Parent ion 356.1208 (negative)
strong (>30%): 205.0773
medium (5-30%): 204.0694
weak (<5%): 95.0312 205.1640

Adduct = [M-H]-
Formula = C22H16FN3O
Smiles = O=C(NCc1ccccc1F)c1cc(-c2ccncc2)nc2ccccc12
Name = N-[(2-fluorophenyl)methyl]-2-(pyridin-4-yl)quinoline-4-carboxamide
Instrument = Bruker timsTOF Pro 2
Collision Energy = 40 eV
Ccs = 190.2
